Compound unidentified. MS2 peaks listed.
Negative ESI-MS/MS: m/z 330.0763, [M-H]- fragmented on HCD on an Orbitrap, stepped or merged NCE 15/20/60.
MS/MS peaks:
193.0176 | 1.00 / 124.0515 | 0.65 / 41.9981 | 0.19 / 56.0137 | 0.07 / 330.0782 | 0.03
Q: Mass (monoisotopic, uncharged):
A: 331.0836
Q: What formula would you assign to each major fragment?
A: 193.0176 C9H6ClN2O-, 124.0515 C5H6N3O-, 56.0137 C2H2NO-, 41.9981 CNO-
Q: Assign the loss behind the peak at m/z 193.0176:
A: C6H7N3O
Q: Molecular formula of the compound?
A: C15H14ClN5O2
Q: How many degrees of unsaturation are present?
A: 11
Q: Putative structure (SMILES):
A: Cn1nccc1C(=O)NCCc1nc(-c2cccc(Cl)c2)no1
